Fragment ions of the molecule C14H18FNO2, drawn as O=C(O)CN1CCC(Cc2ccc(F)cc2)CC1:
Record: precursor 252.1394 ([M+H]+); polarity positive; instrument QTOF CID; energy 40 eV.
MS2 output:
70.0649=16
96.0809=14
109.0452=100
123.0610=3
135.0605=12
149.0767=4
163.0917=6
206.1339=64
CCS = 162.1
